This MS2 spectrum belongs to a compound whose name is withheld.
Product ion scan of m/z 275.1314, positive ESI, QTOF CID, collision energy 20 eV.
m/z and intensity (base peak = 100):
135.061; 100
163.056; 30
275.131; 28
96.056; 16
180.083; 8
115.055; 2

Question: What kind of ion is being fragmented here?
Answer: [M+H]+
Question: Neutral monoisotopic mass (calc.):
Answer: 274.1230
Question: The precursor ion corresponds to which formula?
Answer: C14H16FN4O+
Question: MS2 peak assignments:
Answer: 180.083 C10H11FNO+; 163.056 C10H8FO+; 135.061 C9H8F+
Question: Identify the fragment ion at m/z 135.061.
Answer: C9H8F+
Question: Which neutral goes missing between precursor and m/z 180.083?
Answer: C4H5N3
Question: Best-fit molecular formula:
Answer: C14H15FN4O
Question: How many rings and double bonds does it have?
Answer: 9
Question: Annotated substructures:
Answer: amide; benzene ring; aryl fluoride
Question: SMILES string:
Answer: CC(NC(=O)C1(c2ccccc2F)CC1)c1nc[nH]n1
